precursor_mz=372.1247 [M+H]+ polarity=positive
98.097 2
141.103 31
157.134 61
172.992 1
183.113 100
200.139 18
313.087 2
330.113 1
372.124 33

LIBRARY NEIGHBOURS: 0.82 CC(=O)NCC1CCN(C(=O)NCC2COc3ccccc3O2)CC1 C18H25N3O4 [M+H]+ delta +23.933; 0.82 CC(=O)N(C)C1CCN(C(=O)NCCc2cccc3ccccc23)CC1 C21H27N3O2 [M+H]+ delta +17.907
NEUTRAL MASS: 371.1167
CANDIDATE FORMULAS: C17H23Cl2N3O2 (+1.9 ppm), C13H15F2N7O4 (+5.6 ppm), C13H23FNO8P (+7.8 ppm); 105 CHNOPSFCl formulas within 10 ppm
FORMULA: C17H23Cl2N3O2
PRECURSOR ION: C17H24Cl2N3O2+
RDBE: 7
GROUPS: amide; urea; benzene ring; piperidine; aryl chloride
NAME: N-[(1S)-1-(2,5-dichlorophenyl)ethyl]-3-(acetamidomethyl)piperidine-1-carboxamide
SMILES: c1(Cl)ccc(Cl)cc1C(C)NC(=O)N1CCCC(CNC(C)=O)C1
INSTRUMENT: Bruker timsTOF Pro 2
COLLISION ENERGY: 20 eV
CCS: 185.9
